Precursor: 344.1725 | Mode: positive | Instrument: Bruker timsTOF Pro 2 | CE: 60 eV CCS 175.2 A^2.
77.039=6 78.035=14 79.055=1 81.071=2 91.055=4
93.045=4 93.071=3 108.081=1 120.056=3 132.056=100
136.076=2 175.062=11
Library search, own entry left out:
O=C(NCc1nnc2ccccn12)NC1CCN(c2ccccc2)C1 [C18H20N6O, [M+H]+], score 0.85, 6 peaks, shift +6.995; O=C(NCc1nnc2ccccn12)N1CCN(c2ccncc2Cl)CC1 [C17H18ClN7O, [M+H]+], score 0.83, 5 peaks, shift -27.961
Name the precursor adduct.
[M+H]+
Molecule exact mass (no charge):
343.1644
Assigned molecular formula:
C17H21N5O3
Tentative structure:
C12(CCN(C(=O)NCc3nnc4ccccn34)CC1)CC2C(=O)OC
Identified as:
methyl 6-[({[1,2,4]triazolo[4,3-a]pyridin-3-yl}methyl)carbamoyl]-6-azaspiro[2.5]octane-1-carboxylate
